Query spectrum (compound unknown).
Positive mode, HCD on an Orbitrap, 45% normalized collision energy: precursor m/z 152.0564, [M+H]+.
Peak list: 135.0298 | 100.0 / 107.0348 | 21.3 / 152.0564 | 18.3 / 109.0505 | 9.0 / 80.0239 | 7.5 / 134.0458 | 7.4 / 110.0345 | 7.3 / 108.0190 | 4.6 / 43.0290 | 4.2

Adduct [M+H]+ -> M = 152.0564 - 1.0073 = 151.0491 Da
Q: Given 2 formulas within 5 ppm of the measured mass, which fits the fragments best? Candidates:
C5H13NS2 +1.2 ppm, 62%
C5H5N5O -1.9 ppm, 100%
No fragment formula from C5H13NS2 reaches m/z 107.0348, yet C5H5N5O explains it as C4H3N4+.
Fragments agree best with C5H5N5O, which has 6 rings plus double bonds and a -1.9 ppm error.
Interpreting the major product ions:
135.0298 C5H3N4O+, loss of ammonia (H3N)
134.0458 C5H4N5+, loss of water (H2O)
109.0505 C4H5N4+, loss of CHNO
107.0348 C4H3N4+, loss of CH3NO
Rough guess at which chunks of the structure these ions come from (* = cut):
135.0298 *c1[nH]c(=O)nc2nc[nH]c12
Ontology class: Imidazopyrimidines
Matched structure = Isoxanthopterin, C5H5N5O, Nc1[nH]c(=O)nc2nc[nH]c12
